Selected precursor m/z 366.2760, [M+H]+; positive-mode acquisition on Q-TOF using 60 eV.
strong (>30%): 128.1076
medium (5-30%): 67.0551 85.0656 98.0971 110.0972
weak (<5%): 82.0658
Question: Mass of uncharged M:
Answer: 365.2678
Question: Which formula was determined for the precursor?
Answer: C20H36N3O3+
Question: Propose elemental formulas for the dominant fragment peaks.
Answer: 128.1076 C7H14NO+; 98.0971 C6H12N+; 85.0656 C5H9O+
Question: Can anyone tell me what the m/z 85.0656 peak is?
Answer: C5H9O+
Question: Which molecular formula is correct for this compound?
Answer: C20H35N3O3
Question: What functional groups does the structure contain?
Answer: amide, alcohol, tertiary amine, piperidine, pyrrolidine
Question: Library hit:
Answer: 1-[4-(azepane-1-carbonyl)piperidin-1-yl]-2-[(3S,4S)-3-(hydroxymethyl)-4-methylpyrrolidin-1-yl]ethan-1-one
Question: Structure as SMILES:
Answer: CC1CN(CC(=O)N2CCC(C(=O)N3CCCCCC3)CC2)CC1CO
